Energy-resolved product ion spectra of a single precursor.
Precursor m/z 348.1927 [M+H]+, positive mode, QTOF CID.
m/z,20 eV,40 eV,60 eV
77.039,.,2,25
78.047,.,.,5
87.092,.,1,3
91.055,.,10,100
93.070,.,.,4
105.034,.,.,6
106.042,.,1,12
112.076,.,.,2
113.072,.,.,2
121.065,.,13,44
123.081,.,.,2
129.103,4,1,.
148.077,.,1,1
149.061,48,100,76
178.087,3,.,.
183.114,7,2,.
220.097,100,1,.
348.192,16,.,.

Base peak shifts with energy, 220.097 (C12H14NO3+) first, then 91.055 (C7H7+) at the top of the ramp.
{"formula": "C18H25N3O4", "smiles": "COc1cc(C(=O)NCCC(=O)N2CCN(C(C)=O)CC2)ccc1C"}
